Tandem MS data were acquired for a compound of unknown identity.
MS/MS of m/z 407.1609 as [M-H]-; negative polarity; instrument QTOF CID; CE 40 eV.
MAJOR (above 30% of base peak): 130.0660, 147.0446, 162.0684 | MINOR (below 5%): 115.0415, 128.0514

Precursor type [M-H]-; M(neutral) = 407.1609 + 1.0073 = 408.1682 Da.
146 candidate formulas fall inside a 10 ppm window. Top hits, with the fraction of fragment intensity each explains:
C13H22F2N8O5 +0.1 ppm, 100%
C23H24N2O5 -0.8 ppm, 100%
C18H25ClN6O3 +1.2 ppm, 100%
C17H25N6O4P +1.7 ppm, 100%
C14H26F2N8S2 -2.0 ppm, 100%
Rather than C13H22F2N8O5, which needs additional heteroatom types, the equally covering C23H24N2O5 is selected (-0.8 ppm, RDBE 13).
Product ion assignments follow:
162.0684 C10H10O2-, loss of C13H13N2O3
147.0446 C9H7O2-, loss of C14H16N2O3
130.0660 C9H8N-, loss of C14H15NO5
Final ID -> COc1cc2c(cc1OC)C(CC(=O)O)N(C(=O)c1cc3ccccc3n1C)CC2 | C23H24N2O5
